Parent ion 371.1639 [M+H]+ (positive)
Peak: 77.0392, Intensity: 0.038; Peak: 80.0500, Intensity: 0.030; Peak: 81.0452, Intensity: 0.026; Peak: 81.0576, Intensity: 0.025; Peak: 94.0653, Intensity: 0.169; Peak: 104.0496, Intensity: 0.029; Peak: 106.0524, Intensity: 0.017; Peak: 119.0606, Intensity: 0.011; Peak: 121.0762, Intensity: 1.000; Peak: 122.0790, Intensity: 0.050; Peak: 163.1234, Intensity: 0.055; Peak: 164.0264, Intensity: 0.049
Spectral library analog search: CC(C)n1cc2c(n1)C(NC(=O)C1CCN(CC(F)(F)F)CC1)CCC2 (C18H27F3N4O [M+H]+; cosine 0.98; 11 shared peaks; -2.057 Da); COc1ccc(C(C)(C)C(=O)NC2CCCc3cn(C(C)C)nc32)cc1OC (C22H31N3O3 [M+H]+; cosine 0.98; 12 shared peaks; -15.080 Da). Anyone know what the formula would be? C20H23ClN4O. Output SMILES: c1(CC(=O)NC2CCCc3cn(C(C)C)nc32)c[nH]c2cccc(Cl)c12. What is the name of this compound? 2-(4-chloro-1H-indol-3-yl)-N-[2-(propan-2-yl)-4,5,6,7-tetrahydro-2H-indazol-7-yl]acetamide. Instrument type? Bruker timsTOF Pro 2. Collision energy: 60 eV. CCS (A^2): 183.2.
